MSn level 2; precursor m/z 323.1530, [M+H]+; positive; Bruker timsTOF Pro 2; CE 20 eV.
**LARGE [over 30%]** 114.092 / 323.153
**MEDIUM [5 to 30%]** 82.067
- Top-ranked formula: C17H23ClN2O2
- Translate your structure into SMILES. COC1CC(C(=O)NCC2(c3ccc(Cl)cc3)CC2)N(C)C1
